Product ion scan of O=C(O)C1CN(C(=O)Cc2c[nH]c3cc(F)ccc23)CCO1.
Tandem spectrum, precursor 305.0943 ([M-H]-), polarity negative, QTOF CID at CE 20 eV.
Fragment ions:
130.051 1.00 "C5H8NO3-", 174.037 0.47 "C10H5FNO-", 193.017 0.04, 217.077 0.04, 217.081 0.05, 305.097 0.42
Collision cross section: 172.8
